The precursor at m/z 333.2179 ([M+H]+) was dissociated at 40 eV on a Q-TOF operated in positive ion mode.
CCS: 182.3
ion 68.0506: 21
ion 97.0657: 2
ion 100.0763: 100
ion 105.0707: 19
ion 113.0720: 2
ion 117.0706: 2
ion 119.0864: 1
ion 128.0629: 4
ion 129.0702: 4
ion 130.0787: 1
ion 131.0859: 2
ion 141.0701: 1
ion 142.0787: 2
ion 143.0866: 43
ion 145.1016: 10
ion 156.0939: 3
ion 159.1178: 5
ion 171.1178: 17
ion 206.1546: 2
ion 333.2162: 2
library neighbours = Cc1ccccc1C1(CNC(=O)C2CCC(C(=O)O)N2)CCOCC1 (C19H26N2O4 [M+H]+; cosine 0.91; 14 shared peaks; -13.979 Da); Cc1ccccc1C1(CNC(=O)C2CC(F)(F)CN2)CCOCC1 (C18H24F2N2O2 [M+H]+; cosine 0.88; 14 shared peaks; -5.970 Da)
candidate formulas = C19H28N2O3 (+1.9 ppm), C13H29N6O2P (+5.0 ppm), C17H25FN6 (-5.6 ppm), C14H26F2N6O (-9.0 ppm); 19 CHNOPSFCl formulas within 10 ppm
formula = C19H28N2O3
smiles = COC1CNC(C(=O)NCC2(c3ccccc3C)CCOCC2)C1
